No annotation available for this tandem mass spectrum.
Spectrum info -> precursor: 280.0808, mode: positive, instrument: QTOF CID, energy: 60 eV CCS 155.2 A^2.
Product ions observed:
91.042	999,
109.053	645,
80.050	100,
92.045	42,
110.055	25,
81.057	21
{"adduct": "[M+H]+", "formula": "C14H14FNO2S", "smiles": "CCOc1cccc(CS(=O)c2cccc(F)c2)n1", "name": "2-ethoxy-6-[(3-fluorobenzenesulfinyl)methyl]pyridine"}
